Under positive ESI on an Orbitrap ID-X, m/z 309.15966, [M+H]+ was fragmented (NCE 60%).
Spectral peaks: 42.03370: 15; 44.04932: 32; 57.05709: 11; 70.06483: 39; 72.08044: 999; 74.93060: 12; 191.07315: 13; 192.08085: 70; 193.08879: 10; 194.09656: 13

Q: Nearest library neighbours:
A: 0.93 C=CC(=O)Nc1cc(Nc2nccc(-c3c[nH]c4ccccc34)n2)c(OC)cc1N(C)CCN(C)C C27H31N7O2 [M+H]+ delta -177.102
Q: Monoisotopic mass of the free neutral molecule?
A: 308.1525
Q: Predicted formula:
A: C19H20N2O2
Q: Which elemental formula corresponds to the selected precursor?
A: C19H21N2O2+
Q: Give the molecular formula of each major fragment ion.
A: 192.08085 C14H10N+; 72.08044 C4H10N+; 70.06483 C4H8N+; 44.04932 C2H6N+
Q: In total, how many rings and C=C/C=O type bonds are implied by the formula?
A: 11
Q: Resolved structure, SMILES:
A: CN(C)CCOC(=O)C1c2ccccc2C=Cc2ncccc21
